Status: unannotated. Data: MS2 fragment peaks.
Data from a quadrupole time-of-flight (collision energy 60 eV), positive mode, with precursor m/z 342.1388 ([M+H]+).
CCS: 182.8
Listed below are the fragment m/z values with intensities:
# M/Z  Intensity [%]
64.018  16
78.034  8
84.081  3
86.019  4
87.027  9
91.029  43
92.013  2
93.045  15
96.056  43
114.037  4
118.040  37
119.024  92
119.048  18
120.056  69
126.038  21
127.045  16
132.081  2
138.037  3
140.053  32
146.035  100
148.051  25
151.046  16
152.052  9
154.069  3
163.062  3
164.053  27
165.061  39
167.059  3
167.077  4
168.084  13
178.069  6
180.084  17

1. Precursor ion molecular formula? C17H20N5OS+
2. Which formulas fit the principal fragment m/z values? 165.061 C9H11NS+; 164.053 C9H10NS+; 148.051 C7H6N3O+; 146.035 C7H4N3O+; 140.053 C7H10NS+; 126.038 C6H8NS+; 120.056 C6H6N3+; 118.040 C6H4N3+
3. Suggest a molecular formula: C17H19N5OS
4. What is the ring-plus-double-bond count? 11
5. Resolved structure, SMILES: Cc1nc(C2CCCN(C(=O)c3ccc4nncn4c3)C2)sc1C
